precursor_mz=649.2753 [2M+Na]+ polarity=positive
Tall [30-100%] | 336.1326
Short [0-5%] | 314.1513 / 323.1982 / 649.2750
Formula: C17H19N3O3
Fragments: 336.1326 C17H19N3NaO3+
Instrument: Bruker timsTOF Pro 2
Collision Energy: 20/40/60 eV combined
Ccs: 257.8
